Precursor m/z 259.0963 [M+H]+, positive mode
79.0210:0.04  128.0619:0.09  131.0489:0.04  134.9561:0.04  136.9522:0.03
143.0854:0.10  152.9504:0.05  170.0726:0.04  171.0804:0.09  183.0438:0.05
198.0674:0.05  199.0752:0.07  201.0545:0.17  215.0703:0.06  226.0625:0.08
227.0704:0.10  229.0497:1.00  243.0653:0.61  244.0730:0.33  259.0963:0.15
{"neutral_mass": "258.0892", "formula": "C15H14O4", "fragments": "244.0730 C14H12O4+, 243.0653 C14H11O4+, 229.0497 C13H9O4+, 227.0704 C14H11O3+, 226.0625 C14H10O3+, 201.0545 C12H9O3+, 171.0804 C12H11O+, 128.0619 C10H8+", "class": "Coumarins and derivatives / Pyranocoumarins", "smiles": "C1=Cc2cc3ccc(=O)oc3c(OC)c2OC1(C)C", "name": "Luvangetin", "reported_from": "Zanthoxylum avicennae, Zanthoxylum ailanthoides, Brosimum rubescens, Brosimum gaudichaudii and others", "instrument": "Orbitrap ID-X", "collision_energy": "45% (normalized)"}
